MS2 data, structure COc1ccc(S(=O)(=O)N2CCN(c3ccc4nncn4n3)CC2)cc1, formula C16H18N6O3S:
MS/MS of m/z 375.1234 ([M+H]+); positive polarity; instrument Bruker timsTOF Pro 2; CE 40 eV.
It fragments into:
peak_mz: [84.0685, 107.0496, 121.0513, 135.0794, 149.0698, 162.0785, 171.0118, 175.0736, 175.0853, 176.0940, 203.1047, 375.1250]
intensity: [0.13, 0.15, 0.39, 0.15, 0.18, 0.35, 0.22, 0.17, 0.17, 1.00, 0.65, 0.85]
annotation: ["C4H8N2+", "C7H7O+", "C5H5N4+", null, null, "C7H8N5+", "C7H7O3S+", "C7H7N6+", null, "C8H10N5+", "C9H11N6+", "C16H19N6O3S+"]
Collision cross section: 186.9
